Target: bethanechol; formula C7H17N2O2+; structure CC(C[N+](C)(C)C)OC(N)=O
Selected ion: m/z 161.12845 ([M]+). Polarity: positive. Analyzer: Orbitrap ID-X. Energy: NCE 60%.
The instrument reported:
102.05455[0.042] <C4H8NO2+>; 85.08813[0.076] <C5H11N+>; 84.08035[0.022] <C5H10N+>; 70.06474[0.043]; 62.02331[0.044] <CH4NO2+>; 60.08042[0.172] <C3H10N+>; 59.04881[1.000] <C3H7O+>; 58.06480[0.029] <C3H8N+>; 44.04925[0.038] <C2H6N+>; 44.01288[0.127] <CH2NO+>; 41.03839[0.314] <C3H5+>
